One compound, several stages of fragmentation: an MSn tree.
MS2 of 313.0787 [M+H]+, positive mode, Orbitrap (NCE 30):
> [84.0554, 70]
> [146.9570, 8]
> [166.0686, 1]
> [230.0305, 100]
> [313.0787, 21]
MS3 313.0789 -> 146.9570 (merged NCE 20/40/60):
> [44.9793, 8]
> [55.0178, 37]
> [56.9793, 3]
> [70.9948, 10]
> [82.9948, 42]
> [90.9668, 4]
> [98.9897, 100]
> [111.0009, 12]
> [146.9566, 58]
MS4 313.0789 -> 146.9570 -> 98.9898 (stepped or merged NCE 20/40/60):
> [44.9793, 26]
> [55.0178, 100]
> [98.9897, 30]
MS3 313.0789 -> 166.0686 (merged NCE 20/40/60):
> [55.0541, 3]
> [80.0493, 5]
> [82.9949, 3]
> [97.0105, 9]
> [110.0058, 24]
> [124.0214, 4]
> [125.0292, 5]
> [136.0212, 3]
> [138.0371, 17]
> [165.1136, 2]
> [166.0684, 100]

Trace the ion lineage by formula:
C12H17N4O2S2+ -(C8H14N4)-> C4H3O2S2+ -(OS)-> C4H3OS+
Deduce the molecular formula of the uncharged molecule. C12H16N4O2S2
What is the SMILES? c1nnc(C2CCCCN2S(=O)(=O)c2cccs2)n1C
Give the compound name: 2-(4-METHYL-4H-1,2,4-TRIAZOL-3-YL)-1-(THIOPHENE-2-SULFONYL)PIPERIDINE
